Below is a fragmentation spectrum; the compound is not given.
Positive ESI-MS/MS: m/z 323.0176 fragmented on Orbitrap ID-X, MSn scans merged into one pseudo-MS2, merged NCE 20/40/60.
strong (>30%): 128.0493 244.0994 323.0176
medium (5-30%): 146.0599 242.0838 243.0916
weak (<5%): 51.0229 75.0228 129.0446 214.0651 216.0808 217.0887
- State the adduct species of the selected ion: [M+H]+
- Annotated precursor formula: C17H12BrN2+
- What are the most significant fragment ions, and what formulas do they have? 244.0994 C17H12N2+, 243.0916 C17H11N2+, 242.0838 C17H10N2+, 75.0228 C6H3+
- Looking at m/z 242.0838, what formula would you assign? C17H10N2+
- Identify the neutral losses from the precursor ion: Br (a bromine radical) to 244.0994, BrH (hydrogen bromide) to 243.0916
- Identify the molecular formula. C17H11BrN2
- Index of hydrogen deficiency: 13
- Compound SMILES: Brc1ccc(-c2cn3c(ccc4ccccc43)n2)cc1
